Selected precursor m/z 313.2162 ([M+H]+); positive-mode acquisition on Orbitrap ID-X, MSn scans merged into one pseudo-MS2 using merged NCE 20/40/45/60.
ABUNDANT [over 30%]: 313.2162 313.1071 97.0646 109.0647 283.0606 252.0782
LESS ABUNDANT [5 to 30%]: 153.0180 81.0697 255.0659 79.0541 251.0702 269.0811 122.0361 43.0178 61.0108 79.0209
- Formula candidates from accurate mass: C21H28O2 (0.0 ppm), C12H30FN4O2P (-0.4 ppm), C11H26F2N6O2 (+1.3 ppm), C14H28N6S (-2.2 ppm), C18H29FO3 (-3.7 ppm); 10 CHNOPSFCl formulas within 5 ppm
- Which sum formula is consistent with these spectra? C21H28O2
- What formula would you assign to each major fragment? 109.0647 C7H9O+; 97.0646 C6H9O+; 81.0697 C6H9+
- Class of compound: Steroids and steroid derivatives
- Present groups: ketone, steroid-type tetracycle
- Report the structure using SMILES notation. CC=C1C(=O)CC2C3CCC4=CC(=O)CCC4(C)C3CCC12C
- Molecule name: Z-Guggulsterone
- Which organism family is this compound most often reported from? Burseraceae
